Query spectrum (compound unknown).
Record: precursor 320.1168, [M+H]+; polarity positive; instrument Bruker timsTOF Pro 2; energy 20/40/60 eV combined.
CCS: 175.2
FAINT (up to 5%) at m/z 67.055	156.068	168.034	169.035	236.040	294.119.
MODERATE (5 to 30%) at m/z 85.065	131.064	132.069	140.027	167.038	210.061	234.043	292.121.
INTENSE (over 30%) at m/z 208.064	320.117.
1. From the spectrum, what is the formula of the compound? C16H18ClN3O2
2. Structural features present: amide, benzene ring, pyrazole, aryl chloride
3. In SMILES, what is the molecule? C1(C(=O)Nc2cc(C)nn2-c2ccc(Cl)cc2)CCCCO1
4. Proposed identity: N-[1-(4-chlorophenyl)-3-methyl-1H-pyrazol-5-yl]oxane-2-carboxamide
